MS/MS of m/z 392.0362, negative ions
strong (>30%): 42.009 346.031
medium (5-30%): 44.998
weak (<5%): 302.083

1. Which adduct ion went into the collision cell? [M+HCOO]-
2. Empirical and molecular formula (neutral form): C14H14BrN5O
3. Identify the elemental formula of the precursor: C15H15BrN5O3-
4. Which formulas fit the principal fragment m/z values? 346.031 C14H13BrN5O-
5. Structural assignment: Cc1cc(-c2ccc(CNc3nnnn3C)o2)ccc1Br
6. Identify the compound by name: N-{[5-(4-bromo-3-methylphenyl)furan-2-yl]methyl}-1-methyl-1H-tetrazol-5-amine
7. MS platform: Orbitrap ID-X
8. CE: NCE 20
